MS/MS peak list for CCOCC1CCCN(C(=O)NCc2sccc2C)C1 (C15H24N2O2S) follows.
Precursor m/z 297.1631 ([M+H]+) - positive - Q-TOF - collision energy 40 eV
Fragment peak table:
70.065/3 72.045/2 72.081/4 77.039/7 78.046/2 79.054/2 81.070/11 88.039/14 96.081/26 98.060/4 98.097/51 111.026/100 116.071/33 124.076/39 126.092/40 142.087/33 144.139/4 170.118/13
CCS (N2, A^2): 167.2
